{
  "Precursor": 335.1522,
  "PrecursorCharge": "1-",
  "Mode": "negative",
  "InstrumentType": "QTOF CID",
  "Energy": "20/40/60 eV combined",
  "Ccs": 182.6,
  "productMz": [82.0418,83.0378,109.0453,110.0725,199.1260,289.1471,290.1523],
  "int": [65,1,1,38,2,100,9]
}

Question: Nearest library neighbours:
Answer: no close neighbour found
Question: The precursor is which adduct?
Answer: [M+HCOO]-
Question: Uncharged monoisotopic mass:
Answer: 290.1543
Question: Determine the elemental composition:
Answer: C15H19FN4O
Question: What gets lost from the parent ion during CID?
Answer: CH2O2 (formic acid from the adduct) to 289.1471
Question: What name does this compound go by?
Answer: 3-(1-ethyl-1H-pyrazol-5-yl)-1-[(1R)-1-(3-fluoro-4-methylphenyl)ethyl]urea
Question: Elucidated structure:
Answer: c1(F)cc(C(C)NC(=O)Nc2ccnn2CC)ccc1C
